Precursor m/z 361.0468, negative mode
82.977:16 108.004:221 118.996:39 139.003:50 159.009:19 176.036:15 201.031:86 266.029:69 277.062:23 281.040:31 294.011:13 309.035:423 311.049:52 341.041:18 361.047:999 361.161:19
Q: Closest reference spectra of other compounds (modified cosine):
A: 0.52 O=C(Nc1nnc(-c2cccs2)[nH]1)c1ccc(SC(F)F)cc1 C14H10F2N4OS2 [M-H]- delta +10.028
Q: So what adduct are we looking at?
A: [M-H]-
Q: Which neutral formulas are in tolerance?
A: C17H12F2N2O3S (+1.1 ppm), C15H14F4N2S2 (+1.7 ppm), C14H11ClF4N4O (-4.6 ppm), C19H13ClF2O3 (+5.4 ppm); 158 CHNOPSFCl formulas within 10 ppm
Q: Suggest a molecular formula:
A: C17H12F2N2O3S
Q: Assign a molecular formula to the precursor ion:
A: C17H11F2N2O3S-
Q: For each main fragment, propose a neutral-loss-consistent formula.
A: 311.049 C16H11N2O3S-, 309.035 C16H9N2O3S-, 201.031 C10H5N2O3-, 139.003 C7H4FS-, 118.996 C7H3S-, 108.004 C6H4S-
Q: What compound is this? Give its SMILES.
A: CN1C(=O)c2ccc(NC(=O)c3ccc(SC(F)F)cc3)cc2C1=O
Q: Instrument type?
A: Bruker timsTOF Pro 2
Q: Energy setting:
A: 20/40/60 eV combined
Q: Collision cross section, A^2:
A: 183.8
